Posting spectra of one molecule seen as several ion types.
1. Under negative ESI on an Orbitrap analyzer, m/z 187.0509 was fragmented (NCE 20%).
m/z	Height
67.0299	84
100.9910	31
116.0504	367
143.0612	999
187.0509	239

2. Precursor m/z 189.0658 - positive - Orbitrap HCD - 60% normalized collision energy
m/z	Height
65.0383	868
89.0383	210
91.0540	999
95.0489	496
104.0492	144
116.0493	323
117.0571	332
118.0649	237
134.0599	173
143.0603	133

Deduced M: 188.0582 from 187.0509 as [M-H]-, 188.0585 from 189.0658 as [M+H]+.
{"formula": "C10H8N2O2", "fragments": "from the [M+H]+ precursor, 143.0603 C9H7N2+; 95.0489 C6H7O+; 89.0383 C7H5+", "smiles": "O=C(O)c1cccc(-n2cccn2)c1", "name": "3-(1H-pyrazol-1-yl)benzoic acid"}
